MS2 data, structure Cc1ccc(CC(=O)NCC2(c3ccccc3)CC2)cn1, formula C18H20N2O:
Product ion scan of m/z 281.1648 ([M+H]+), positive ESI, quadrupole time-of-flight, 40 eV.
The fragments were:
281.165:12 164.093:2 163.087:3 151.087:25 148.112:4 134.060:88 131.086:11 129.070:5 121.076:7 116.062:5 107.073:100 106.065:23 103.054:10 92.049:4 91.055:16 79.054:3 77.038:2
Ion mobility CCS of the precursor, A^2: 169.1
